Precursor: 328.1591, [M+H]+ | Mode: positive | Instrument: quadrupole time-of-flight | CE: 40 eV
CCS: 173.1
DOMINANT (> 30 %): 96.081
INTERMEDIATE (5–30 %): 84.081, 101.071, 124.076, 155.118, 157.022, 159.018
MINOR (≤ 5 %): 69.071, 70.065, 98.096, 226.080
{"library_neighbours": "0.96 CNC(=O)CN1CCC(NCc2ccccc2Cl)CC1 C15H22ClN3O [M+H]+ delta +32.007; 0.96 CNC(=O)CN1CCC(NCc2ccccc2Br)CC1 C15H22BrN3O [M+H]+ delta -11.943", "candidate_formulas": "C16H23ClFN3O (+1.4 ppm), C13H23F2NO6 (+7.6 ppm), C12H27FN3O2PS (-8.4 ppm); 33 CHNOPSFCl formulas within 10 ppm", "formula": "C16H23ClFN3O", "smiles": "CNC(=O)CN1CCC(NCc2c(F)cc(C)cc2Cl)CC1"}
